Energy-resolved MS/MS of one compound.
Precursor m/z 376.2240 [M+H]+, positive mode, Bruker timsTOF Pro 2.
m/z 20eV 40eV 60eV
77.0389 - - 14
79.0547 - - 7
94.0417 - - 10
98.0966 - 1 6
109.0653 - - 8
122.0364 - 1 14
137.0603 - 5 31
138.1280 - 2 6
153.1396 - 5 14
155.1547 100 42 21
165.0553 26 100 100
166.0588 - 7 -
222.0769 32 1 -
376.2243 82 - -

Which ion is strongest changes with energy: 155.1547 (C9H19N2+) at the low end, 165.0553 (C9H9O3+) at the high end.
{"fragments": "222.0769 C11H12NO4+; 165.0553 C9H9O3+; 155.1547 C9H19N2+; 153.1396 C9H17N2+; 137.0603 C8H9O2+; 77.0389 C6H5+", "formula": "C20H29N3O4", "smiles": "COc1ccc(C(=O)NCC(=O)N2CC3CCCCN3CC2C)cc1OC"}
